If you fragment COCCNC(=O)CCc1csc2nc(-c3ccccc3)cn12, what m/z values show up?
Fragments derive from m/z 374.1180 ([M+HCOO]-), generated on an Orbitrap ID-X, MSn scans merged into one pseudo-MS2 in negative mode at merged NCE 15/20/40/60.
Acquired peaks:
strong (>30%): 44.998
medium (5-30%): 57.976 174.026 175.033 328.112
weak (<5%): 71.991 148.023
